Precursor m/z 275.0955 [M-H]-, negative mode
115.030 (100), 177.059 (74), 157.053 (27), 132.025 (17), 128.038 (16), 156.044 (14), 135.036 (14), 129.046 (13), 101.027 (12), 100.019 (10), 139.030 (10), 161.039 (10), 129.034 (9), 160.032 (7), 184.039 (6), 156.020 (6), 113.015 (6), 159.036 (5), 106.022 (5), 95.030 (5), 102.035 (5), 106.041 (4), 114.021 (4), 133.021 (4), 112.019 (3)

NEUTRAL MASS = 276.1023
FORMULA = C13H13FN4O2
PRECURSOR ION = C13H12FN4O2-
FRAGMENTS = 177.059 C8H6FN4-, 156.044 C10H6NO-, 132.025 C8H3FN-, 129.046 C8H5N2-, 128.038 C8H4N2-
GROUPS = amide, benzene ring, aryl fluoride
SMILES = O=C(Nc1cccc(F)c1-c1nc[nH]n1)C1CCCO1
INSTRUMENT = Bruker timsTOF Pro 2
COLLISION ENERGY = 60 eV
CCS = 157.9
